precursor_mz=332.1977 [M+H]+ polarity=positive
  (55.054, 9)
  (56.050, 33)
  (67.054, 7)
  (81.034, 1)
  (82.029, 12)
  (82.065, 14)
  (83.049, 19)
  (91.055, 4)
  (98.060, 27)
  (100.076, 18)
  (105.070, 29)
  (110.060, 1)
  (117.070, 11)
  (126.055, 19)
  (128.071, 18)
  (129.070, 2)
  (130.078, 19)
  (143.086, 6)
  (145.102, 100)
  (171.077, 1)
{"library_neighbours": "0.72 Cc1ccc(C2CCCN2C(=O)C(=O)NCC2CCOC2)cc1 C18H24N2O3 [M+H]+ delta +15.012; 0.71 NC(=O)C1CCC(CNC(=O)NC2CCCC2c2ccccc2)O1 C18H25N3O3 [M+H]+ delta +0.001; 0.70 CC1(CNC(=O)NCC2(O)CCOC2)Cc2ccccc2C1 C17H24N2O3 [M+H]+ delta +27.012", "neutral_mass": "331.1896", "formula": "C18H25N3O3", "smiles": "C1(C)Cc2ccc(C)cc2C1NC(=O)NCC1CCC(C(N)=O)O1", "instrument": "Orbitrap ID-X", "collision_energy": "NCE 60"}
